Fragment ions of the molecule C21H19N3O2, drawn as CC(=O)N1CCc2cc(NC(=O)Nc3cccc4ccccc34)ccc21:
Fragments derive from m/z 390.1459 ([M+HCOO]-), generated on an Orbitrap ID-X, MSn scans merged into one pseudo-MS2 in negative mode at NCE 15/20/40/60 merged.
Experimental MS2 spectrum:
132.069 33
140.051 31
142.066 1000
159.056 44
175.087 486
344.140 255
